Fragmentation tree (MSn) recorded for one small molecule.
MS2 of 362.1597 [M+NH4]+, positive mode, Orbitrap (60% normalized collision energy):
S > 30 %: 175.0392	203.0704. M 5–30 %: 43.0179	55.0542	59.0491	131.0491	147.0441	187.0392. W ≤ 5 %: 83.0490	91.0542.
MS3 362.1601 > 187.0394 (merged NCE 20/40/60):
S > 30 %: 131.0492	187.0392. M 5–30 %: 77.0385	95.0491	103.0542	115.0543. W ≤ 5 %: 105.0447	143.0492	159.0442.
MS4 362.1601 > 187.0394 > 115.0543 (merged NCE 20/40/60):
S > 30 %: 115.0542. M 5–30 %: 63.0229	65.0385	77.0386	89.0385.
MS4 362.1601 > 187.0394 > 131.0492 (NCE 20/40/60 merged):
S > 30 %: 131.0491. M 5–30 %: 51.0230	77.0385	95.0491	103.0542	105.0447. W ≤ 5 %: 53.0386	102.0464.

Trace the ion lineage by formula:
C19H24NO6+ -(C8H17NO3)-> C11H7O3+ -(C2O3)-> C9H7+
C19H24NO6+ -(C8H17NO3)-> C11H7O3+ -(C2O2)-> C9H7O+
1. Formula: C19H20O6
2. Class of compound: Coumarins and derivatives / Pyranocoumarins
3. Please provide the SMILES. CC=C(C)C(=O)OC1c2c(ccc3ccc(=O)oc23)OC(C)(C)C1O
4. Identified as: Qianhucoumarin A
5. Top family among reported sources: Apiaceae
